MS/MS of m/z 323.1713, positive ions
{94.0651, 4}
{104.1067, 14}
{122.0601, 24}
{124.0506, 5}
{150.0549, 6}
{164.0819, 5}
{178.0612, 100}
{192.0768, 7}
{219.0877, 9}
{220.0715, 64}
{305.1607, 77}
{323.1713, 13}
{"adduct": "[M+H]+", "candidate_formulas": "C15H22N4O4 (-0.3 ppm), C15H30O3S2 (+1.2 ppm), C17H29Cl2F (+3.1 ppm), C16H23FN4S (+4.0 ppm), C16H18N8 (-4.4 ppm); 13 CHNOPSFCl formulas within 5 ppm", "formula": "C15H22N4O4", "neutral_losses": "H2O (water) to 305.1607", "smiles": "Cc1[nH]c2cc(=O)[nH]n2c(=O)c1CCC(=O)NC(CO)C(C)C", "instrument": "Orbitrap ID-X", "collision_energy": "merged NCE 15/20/60"}
